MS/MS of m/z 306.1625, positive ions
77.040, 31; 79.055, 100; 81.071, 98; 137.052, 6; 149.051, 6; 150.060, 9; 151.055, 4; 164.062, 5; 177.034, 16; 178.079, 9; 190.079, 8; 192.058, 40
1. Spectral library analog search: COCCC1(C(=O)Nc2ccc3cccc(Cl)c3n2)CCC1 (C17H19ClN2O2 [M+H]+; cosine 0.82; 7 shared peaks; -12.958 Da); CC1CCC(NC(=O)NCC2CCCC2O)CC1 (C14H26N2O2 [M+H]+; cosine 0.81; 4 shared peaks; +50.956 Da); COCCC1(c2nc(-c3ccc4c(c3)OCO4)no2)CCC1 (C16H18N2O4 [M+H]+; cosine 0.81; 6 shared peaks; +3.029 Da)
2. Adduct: [M+H]+
3. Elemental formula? C16H20FN3O2
4. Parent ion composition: C16H21FN3O2+
5. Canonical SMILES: COCCC1(C(=O)Nc2nc3cc(F)ccc3n2C)CCC1
6. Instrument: Bruker timsTOF Pro 2
7. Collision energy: 60 eV
